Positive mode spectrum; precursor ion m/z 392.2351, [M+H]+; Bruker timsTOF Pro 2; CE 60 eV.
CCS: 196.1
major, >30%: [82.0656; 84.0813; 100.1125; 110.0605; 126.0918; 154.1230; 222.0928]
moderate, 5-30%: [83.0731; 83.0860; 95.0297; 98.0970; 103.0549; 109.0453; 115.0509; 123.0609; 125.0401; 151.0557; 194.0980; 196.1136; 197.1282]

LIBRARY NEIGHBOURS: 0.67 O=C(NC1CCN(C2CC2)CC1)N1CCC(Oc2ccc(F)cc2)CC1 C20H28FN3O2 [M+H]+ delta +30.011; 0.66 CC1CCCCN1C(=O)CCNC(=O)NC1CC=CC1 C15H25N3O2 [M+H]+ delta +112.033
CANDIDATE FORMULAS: C18H31F2N3O4 (-1.1 ppm), C21H30FN3O3 (+1.8 ppm), C21H30F5N (-5.2 ppm), C21H33ClF3N (+6.3 ppm), C20H38ClNO2S (-8.6 ppm); 44 CHNOPSFCl formulas within 10 ppm
FORMULA: C21H30FN3O3
FRAGMENTS: 154.1230 C9H16NO+, 100.1125 C6H14N+, 84.0813 C5H10N+
GROUPS: amide, urea, benzene ring, piperidine, pyrrolidine, aryl fluoride
SMILES: C1CCN(C(=O)NCCC(=O)N2CCCCC2C)C1COc1ccc(F)cc1
